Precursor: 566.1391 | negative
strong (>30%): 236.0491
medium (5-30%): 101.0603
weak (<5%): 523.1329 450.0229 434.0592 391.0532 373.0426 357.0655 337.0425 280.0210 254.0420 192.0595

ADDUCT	[M-H]-
NEUTRAL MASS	567.1458
CANDIDATE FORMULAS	C23H29N5O8S2 (+1.1 ppm), C20H36ClFNO10PS (-1.1 ppm), C32H21N7O2S (-2.4 ppm), C22H31ClF5NO6S (-3.0 ppm), C21H26ClF4N7O3S (+3.8 ppm); 328 CHNOPSFCl formulas within 5 ppm
FORMULA	C23H29N5O8S2
PRECURSOR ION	C23H28N5O8S2-
FRAGMENTS	523.1329 C22H27N4O7S2-, 101.0603 C5H9O2-
CLASS	Beta lactams
NAME	Cefcapene pivoxil
SMILES	C(OC(=O)C1=C(COC(N)=O)CSC2C(NC(=O)C(=CCC)c3csc(N)n3)C(=O)N12)OC(=O)C(C)(C)C
INSTRUMENT	Orbitrap ID-X
COLLISION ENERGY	NCE 20%
